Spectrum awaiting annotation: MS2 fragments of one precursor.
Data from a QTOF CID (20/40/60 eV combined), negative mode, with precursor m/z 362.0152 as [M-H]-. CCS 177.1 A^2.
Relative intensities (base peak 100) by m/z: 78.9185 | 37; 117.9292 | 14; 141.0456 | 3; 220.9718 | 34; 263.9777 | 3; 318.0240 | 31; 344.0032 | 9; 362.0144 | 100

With [M-H]- as the ion type, we get M = 362.0152 + 1.0073 = 363.0225.
Elemental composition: C15H14BrN3O3, +1.7 ppm, RDBE 10.
Formulas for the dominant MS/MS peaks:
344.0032 C15H11BrN3O2-, loss of water (H2O)
318.0240 C14H13BrN3O-, loss of carbon dioxide (CO2)
263.9777 C10H7BrN3O-, loss of C5H6O2
220.9718 C9H6BrN2-, loss of C6H7NO3
141.0456 C9H5N2-, loss of C6H8BrNO3
78.9185 Br-, loss of C15H13N3O3; bromide
Parts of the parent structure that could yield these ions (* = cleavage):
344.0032 *C(=O)C1CCN(C(=O)c2[nH]nc(-c3ccccc3)c2Br)C1
318.0240 *C1CCN(C(=O)c2[nH]nc(-c3ccccc3)c2Br)C1
263.9777 *N(*)C(=O)c1[nH]nc(-c2ccccc2)c1Br
220.9718 *c1[nH]nc(-c2ccccc2)c1Br
Identified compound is 1-(4-bromo-3-phenyl-1H-pyrazole-5-carbonyl)pyrrolidine-3-carboxylic acid; C15H14BrN3O3; O=C(O)C1CCN(C(=O)c2[nH]nc(-c3ccccc3)c2Br)C1
